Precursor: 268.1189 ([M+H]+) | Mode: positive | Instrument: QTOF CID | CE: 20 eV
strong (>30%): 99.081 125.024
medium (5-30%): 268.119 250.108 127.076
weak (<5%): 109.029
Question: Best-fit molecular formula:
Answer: C13H17NO5
Question: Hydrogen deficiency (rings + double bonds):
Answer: 6
Question: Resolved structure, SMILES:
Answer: CC1(C(=O)NCc2ccc(C(=O)O)o2)CCCOC1
